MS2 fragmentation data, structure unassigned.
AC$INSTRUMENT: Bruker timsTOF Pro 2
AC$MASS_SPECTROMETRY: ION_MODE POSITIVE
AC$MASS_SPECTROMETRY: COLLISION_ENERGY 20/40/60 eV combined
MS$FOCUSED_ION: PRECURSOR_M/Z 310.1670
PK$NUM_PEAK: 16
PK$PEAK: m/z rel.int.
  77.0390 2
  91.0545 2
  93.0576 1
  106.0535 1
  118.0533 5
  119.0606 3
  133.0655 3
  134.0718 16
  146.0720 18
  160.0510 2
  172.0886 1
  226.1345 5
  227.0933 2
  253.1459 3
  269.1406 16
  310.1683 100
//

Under [M+H]+, neutral M equals 310.1670 - 1.0073 = 309.1597 Da.
Q: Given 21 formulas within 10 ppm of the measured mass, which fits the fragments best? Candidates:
C14H20FN5O2 -1.2 ppm, 91%
C17H19N5O +2.5 ppm, 100%
C15H24N3O2P -2.9 ppm, 91%
C16H24ClN3O -3.4 ppm, 89%
C14H23N5OS -8.4 ppm, 67%
Fragment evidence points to C17H19N5O; deviation +2.5 ppm, 11 rings plus double bonds.
Reading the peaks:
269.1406 C15H17N4O+, loss of acetonitrile (C2H3N)
253.1459 C15H17N4+, loss of C2H3NO
226.1345 C14H16N3+, loss of C3H4N2O
146.0720 C8H8N3+, loss of C9H12N2O
134.0718 C7H8N3+, loss of C10H12N2O
118.0533 C7H6N2+, loss of C10H14N3O
Correct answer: Cc1cc(N2CC3CCCC3(c3nnc(C)o3)C2)c(C#N)cn1 with formula C17H19N5O
